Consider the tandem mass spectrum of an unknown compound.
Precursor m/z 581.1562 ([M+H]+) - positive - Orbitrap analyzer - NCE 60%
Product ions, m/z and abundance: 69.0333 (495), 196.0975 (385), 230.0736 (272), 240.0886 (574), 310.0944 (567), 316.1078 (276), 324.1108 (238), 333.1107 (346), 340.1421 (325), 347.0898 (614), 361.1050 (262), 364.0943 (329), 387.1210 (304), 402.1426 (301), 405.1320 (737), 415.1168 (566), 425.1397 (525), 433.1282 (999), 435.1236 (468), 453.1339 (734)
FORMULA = C23H26FN6O9P
GROUPS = lactam; methoxy; aniline nitrogen; phosphate; benzene ring; pyridine; pyrimidine
SMILES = COc1cc(Nc2ncc(F)c(Nc3ccc4c(n3)N(COP(=O)(O)O)C(=O)C(C)(C)O4)n2)cc(OC)c1OC
NAME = Fostamatinib
